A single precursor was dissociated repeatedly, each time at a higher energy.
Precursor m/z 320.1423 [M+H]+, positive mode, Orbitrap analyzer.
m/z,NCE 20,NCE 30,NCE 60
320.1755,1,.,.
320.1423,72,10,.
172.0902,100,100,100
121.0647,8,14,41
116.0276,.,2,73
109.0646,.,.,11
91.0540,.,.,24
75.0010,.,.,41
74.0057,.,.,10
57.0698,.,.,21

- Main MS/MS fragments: 172.0902 C7H14N3S+, 121.0647 C8H9O+, 116.0276 C3H6N3S+, 109.0646 C7H9O+, 91.0540 C7H7+, 57.0698 C4H9+
- Formula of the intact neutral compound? C16H21N3O2S
- Annotated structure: COc1ccccc1CC(=O)Nc1nnc(CC(C)(C)C)s1
- What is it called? N-[5-(2,2-dimethylpropyl)-1,3,4-thiadiazol-2-yl]-2-(2-methoxyphenyl)acetamide
